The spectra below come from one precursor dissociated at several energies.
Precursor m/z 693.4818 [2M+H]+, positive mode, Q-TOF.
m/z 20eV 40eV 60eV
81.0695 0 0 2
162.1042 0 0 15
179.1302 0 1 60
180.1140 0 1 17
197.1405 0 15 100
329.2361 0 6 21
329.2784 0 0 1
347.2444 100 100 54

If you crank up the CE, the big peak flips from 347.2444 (C19H31N4O2+) to 197.1405 (C9H17N4O+).
Fragmentation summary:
347.2444 C19H31N4O2+; 329.2361 C19H29N4O+; 197.1405 C9H17N4O+; 180.1140 C9H14N3O+; 179.1302 C9H15N4+; 162.1042 C9H12N3+
Which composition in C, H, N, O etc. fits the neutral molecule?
C19H30N4O2
2D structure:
Cn1cnnc1C1CC(O)C(CNC(=O)C(C2CCC2)C2CCC2)C1
Give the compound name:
2,2-dicyclobutyl-N-{[(1R,2R,4S)-2-hydroxy-4-(4-methyl-4H-1,2,4-triazol-3-yl)cyclopentyl]methyl}acetamide
